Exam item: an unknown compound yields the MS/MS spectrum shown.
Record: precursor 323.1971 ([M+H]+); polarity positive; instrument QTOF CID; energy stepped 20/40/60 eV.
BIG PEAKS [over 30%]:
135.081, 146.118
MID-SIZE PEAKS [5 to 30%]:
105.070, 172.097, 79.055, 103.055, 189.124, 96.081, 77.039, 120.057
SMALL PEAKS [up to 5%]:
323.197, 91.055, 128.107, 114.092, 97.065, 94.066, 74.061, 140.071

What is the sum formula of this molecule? C17H26N2O4. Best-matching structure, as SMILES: c1cc(OC)ccc1C(C)NC(=O)N1CC(OC)CC1(C)CO.
